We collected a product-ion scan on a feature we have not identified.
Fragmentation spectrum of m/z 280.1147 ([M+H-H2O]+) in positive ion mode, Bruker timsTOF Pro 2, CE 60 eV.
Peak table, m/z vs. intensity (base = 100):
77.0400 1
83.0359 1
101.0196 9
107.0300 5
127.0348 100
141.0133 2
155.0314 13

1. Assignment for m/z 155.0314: C8H5F2O+
2. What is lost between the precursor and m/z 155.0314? C7H11NO
3. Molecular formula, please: C15H17F2NO3
4. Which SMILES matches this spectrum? O=C(O)CC1CCCCN1C(=O)c1ccc(C(F)F)cc1
